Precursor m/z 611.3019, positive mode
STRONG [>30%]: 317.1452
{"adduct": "[2M+Na]+", "formula": "C13H21F3N2O2", "rdbe": "3", "instrument": "Bruker timsTOF Pro 2", "collision_energy": "40 eV", "ccs": "227.0"}
